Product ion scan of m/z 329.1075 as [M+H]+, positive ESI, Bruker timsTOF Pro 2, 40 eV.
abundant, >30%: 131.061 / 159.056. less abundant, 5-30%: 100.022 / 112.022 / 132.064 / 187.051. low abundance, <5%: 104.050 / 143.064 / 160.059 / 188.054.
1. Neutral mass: 328.0994
2. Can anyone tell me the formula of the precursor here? C16H17N4O2S+
3. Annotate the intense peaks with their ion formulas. 187.051 C10H7N2O2+, 159.056 C9H7N2O+, 131.061 C8H7N2+
4. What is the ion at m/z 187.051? C10H7N2O2+
5. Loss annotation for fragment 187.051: C6H10N2S
6. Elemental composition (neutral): C16H16N4O2S
7. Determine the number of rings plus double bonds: 11
8. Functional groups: amide, benzene ring, thiazole
9. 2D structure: Cc1csc(CN(C)C(=O)Cn2c(=O)cnc3ccccc32)n1
